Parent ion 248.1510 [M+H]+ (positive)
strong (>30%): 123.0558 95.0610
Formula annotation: C12H17N5O. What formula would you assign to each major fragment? 123.0558 C6H7N2O+; 95.0610 C5H7N2+. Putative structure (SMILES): Cc1c(C(=O)N(C)Cc2cnn(C)c2)cnn1C. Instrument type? Bruker timsTOF Pro 2. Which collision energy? 20/40/60 eV combined.
